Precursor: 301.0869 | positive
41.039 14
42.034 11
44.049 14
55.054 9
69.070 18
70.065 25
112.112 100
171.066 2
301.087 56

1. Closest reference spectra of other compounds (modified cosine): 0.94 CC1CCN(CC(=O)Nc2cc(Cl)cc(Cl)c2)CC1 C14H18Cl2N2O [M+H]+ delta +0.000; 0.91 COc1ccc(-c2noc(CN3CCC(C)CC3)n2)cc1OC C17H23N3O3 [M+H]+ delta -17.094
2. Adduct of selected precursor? [M+H]+
3. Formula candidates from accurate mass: C14H18Cl2N2O (0.0 ppm), C12H13F5O3 (+3.8 ppm), C18H14F2S (+4.0 ppm); 28 CHNOPSFCl formulas within 5 ppm
4. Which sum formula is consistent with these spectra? C14H18Cl2N2O
5. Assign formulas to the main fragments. 112.112 C7H14N+; 70.065 C4H8N+; 69.070 C5H9+
6. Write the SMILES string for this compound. CC1CCN(CC(=O)Nc2cc(Cl)ccc2Cl)CC1
7. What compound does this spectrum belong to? N-(2,5-dichlorophenyl)-2-(4-methylpiperidin-1-yl)acetamide
8. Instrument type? Orbitrap ID-X, MSn scans merged into one pseudo-MS2
9. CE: stepped or merged NCE 20/30/40/60
